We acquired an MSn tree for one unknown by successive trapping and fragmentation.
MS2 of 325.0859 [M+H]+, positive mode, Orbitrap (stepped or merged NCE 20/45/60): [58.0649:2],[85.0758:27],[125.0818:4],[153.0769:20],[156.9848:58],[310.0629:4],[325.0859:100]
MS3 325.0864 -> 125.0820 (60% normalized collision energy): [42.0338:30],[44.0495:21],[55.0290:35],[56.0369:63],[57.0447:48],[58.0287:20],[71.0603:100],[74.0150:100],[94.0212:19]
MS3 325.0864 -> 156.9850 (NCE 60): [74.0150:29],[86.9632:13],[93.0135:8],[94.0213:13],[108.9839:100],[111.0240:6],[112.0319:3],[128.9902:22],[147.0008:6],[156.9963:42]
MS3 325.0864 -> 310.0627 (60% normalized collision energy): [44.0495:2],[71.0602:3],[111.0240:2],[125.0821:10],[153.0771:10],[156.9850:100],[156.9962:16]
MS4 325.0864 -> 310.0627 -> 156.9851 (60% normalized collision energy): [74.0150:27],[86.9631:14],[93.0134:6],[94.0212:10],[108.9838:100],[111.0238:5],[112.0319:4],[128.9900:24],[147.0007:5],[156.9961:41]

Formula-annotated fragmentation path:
C14H15ClFN4O2+ -(C9H6ClFO2)-> C5H9N4+
C14H15ClFN4O2+ -(C7H12N4O)-> C7H3ClFO+
C14H15ClFN4O2+ -(CH3)-> C13H12ClFN4O2+ -(C6H9N4O)-> C7H3ClFO+
{"formula": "C14H14ClFN4O2", "smiles": "COc1ncc(NC(=O)c2ccc(F)cc2Cl)c(N(C)C)n1"}
